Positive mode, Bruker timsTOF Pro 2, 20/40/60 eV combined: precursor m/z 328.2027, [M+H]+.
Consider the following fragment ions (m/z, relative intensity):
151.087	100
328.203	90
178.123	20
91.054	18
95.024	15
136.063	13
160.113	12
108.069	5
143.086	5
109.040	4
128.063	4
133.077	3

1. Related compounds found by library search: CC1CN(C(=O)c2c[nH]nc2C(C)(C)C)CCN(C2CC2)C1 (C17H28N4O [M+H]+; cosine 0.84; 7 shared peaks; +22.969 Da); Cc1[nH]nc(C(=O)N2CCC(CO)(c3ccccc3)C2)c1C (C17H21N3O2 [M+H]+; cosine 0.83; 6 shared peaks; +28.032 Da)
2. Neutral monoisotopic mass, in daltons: 327.1947
3. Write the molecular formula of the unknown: C19H25N3O2
4. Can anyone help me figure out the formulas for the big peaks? 178.123 C11H16NO+, 151.087 C8H11N2O+, 91.054 C7H7+
5. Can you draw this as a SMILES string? CC(C)(C)c1n[nH]cc1C(=O)N1CCC(CO)(c2ccccc2)C1
